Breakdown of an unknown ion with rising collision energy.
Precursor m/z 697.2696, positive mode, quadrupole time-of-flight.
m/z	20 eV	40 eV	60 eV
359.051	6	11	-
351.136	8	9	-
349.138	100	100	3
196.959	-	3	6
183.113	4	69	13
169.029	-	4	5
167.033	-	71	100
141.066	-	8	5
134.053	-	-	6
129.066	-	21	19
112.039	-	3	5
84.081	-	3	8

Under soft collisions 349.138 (C18H22FN2O2S+) leads; under hard collisions 167.033 (C9H8FS+) leads.
- Ion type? [2M+H]+
- Provide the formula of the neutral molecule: C18H21FN2O2S
- Resolved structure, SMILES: O=C(NC1CCSc2c(F)cccc21)C1CC(=O)N(CC2CC2)C1
- Compound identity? 1-(cyclopropylmethyl)-N-(8-fluoro-3,4-dihydro-2H-1-benzothiopyran-4-yl)-5-oxopyrrolidine-3-carboxamide
